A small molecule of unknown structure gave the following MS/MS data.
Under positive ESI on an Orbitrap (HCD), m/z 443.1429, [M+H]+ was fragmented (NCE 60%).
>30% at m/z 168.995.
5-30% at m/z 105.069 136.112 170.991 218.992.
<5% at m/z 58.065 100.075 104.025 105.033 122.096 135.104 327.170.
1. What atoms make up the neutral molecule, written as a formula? C20H24F2N2O5S
2. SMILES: CC1OC2(CC3CCC(C2)N3C(=O)c2ccccc2S(=O)(=O)C(F)F)CN(C)C1=O
